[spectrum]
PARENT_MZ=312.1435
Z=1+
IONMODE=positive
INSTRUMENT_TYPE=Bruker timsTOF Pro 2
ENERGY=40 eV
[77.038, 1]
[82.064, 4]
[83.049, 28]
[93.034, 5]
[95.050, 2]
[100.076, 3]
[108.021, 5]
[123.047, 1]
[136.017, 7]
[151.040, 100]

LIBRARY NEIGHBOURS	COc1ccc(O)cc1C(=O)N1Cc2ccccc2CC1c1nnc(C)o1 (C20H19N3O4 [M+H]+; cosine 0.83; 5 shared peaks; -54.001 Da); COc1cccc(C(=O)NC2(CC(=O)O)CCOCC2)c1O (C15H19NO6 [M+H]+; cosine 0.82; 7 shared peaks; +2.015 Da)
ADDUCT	[M+H]+
NEUTRAL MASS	311.1369
CANDIDATE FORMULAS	C15H21NO6 (-2.1 ppm), C11H18ClN9 (-3.7 ppm), C13H20F3NO4 (+5.7 ppm), C13H26FNO2S2 (-8.6 ppm); 26 CHNOPSFCl formulas within 10 ppm
FORMULA	C15H21NO6
FRAGMENTS	151.040 C8H7O3+, 108.021 C6H4O2+, 93.034 C6H5O+, 83.049 C5H7O+, 82.064 C5H8N+
RDBE	6
SMILES	c1ccc(OC)c(O)c1C(=O)NCC1(OCCO)CCOC1
NAME	2-hydroxy-N-{[3-(2-hydroxyethoxy)oxolan-3-yl]methyl}-3-methoxybenzamide
